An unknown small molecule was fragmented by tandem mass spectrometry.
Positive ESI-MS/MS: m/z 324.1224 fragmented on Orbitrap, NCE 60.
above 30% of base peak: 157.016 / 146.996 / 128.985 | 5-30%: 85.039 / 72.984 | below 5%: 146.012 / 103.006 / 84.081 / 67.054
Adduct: [M+H]+
Formula: C14H18ClN5O2
Smiles: C(=O)(NC1CCCC1Oc1cn[nH]c1)c1c(Cl)cnn1CC
